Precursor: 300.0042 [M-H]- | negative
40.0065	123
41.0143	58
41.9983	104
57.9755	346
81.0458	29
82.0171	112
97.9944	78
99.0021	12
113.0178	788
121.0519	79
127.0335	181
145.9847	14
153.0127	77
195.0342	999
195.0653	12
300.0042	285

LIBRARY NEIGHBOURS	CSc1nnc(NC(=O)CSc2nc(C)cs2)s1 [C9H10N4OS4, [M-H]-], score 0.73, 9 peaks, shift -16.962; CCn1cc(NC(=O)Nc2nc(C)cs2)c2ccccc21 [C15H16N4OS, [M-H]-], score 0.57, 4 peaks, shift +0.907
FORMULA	C9H11N5OS3
FRAGMENTS	127.0335 C5H7N2S-, 113.0178 C4H5N2S-, 57.9755 CNS-
SMILES	CSc1nnc(NC(=O)CSc2nccn2C)s1
INSTRUMENT	Orbitrap ID-X, MSn scans merged into one pseudo-MS2
COLLISION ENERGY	stepped or merged NCE 20/30/40/60
